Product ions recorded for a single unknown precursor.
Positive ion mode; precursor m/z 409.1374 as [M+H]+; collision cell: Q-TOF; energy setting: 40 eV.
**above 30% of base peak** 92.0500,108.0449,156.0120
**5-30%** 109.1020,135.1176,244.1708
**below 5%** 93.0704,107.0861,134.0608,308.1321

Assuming [M+H]+, what neutral mass results? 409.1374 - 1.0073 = 408.1301 Da.
Candidates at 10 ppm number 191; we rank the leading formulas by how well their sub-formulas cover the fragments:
C15H25FN4O4S2 0.0 ppm, 100%
C18H22ClFN6S +0.5 ppm, 100%
C18H24N4O3S2 +2.8 ppm, 100%
Parsimony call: C18H24N4O3S2 (+2.8 ppm, RDBE 9) beats C15H25FN4O4S2, which covers the fragments equally but needs more heteroatom kinds.
Sub-formulas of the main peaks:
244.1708 C16H22NO+, loss of C2H3N3O2S2
156.0120 C6H6NO2S+, loss of C12H19N3OS
135.1176 C10H15+, loss of C8H10N4O3S2
134.0608 C8H8NO+, loss of C10H17N3O2S2
109.1020 C8H13+, loss of C10H12N4O3S2
107.0861 C8H11+, loss of C10H14N4O3S2
92.0500 C6H6N+, loss of C12H19N3O3S2
We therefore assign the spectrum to CC(CC(=O)Nc1ccc(S(=O)(=O)Nc2nncs2)cc1)C1CCCCC1, a compound of formula C18H24N4O3S2.
